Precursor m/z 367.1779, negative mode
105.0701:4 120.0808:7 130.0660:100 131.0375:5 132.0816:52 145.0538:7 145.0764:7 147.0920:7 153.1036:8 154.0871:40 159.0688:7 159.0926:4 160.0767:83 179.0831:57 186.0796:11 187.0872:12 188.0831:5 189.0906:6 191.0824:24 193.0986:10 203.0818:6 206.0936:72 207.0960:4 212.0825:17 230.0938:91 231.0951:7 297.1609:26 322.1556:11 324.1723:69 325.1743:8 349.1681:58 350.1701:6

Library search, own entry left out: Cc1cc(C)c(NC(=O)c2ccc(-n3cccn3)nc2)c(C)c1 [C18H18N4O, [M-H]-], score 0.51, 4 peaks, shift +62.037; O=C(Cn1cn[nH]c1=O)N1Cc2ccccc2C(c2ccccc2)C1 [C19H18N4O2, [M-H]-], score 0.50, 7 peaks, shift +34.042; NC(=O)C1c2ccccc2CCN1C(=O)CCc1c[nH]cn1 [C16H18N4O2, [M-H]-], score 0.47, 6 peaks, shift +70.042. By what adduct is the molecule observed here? [M-H]-. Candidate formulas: C20H24N4O3 (+0.9 ppm), C10H22F2N10O3 (+2.0 ppm), C12H28N6O5S (+2.7 ppm), C18H34Cl2O3 (-9.0 ppm); 58 CHNOPSFCl formulas within 10 ppm. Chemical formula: C20H24N4O3. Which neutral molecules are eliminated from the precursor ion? CHNO (isocyanic acid) to 324.1723. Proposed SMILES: CCc1ccccc1-n1cc(O)c(C(=O)N2CC3CCCC3C2C(N)=O)n1. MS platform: Bruker timsTOF Pro 2. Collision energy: 40 eV. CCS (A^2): 191.0.
